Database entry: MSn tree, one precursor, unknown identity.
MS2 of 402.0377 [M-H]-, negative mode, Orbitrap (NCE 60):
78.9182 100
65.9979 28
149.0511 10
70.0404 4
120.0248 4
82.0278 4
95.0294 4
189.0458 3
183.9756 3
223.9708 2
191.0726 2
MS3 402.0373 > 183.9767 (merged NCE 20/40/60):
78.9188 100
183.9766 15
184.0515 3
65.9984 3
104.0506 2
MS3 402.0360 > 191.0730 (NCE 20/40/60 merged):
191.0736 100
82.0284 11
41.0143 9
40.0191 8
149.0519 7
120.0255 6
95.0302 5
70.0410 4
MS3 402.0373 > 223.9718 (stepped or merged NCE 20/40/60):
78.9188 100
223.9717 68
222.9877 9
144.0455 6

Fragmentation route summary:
C17H14BrFN5O- -(C10H7FN4O)-> C7H7BrN-
C17H14BrFN5O- -(C8H6BrNO)-> C9H8FN4-
Question: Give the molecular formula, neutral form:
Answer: C17H15BrFN5O
Question: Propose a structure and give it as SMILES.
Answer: Cc1ccc(NC(=O)c2nnn(Cc3ccc(F)cc3)c2N)c(Br)c1
